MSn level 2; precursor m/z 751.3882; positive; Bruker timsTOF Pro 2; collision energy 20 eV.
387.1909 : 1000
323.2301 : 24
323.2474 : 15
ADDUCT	[2M+Na]+
FORMULA	C19H28N2O5
PRECURSOR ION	C38H56N4NaO10+
